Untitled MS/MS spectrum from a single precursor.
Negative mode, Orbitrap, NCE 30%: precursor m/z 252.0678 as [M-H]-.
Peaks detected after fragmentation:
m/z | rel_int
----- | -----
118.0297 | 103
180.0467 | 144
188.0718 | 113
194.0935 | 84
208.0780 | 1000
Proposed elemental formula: C12H12FNO4. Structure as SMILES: O=C(O)c1ccc(F)c(NC(=O)C2CCCO2)c1. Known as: 4-fluoro-3-[(2S)-oxolane-2-amido]benzoic acid.
